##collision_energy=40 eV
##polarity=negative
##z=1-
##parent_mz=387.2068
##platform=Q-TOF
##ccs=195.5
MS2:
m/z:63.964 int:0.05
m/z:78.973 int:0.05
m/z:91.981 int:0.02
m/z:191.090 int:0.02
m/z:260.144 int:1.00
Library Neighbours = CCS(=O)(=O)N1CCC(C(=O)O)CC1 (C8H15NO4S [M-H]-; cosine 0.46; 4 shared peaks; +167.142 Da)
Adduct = [M-H]-
Neutral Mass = 388.2144
Formula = C17H32N4O4S
Fragments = 260.144 C11H22N3O2S-; 78.973 HNO2S-; 63.964 O2S-
Rdbe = 4
Groups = sulfonamide, urea, piperazine
Smiles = CN(C1CCCCC1)S(=O)(=O)N1CCN(C(=O)NC2CCOCC2)CC1
